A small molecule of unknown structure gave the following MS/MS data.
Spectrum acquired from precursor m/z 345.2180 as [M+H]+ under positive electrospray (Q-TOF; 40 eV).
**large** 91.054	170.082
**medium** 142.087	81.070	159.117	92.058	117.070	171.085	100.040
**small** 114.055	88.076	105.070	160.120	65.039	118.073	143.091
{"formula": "C20H28N2O3", "name": "N-[cyclopentyl(phenyl)methyl]-4-(morpholin-4-yl)-4-oxobutanamide", "smiles": "O=C(CCC(=O)N1CCOCC1)NC(c1ccccc1)C1CCCC1"}
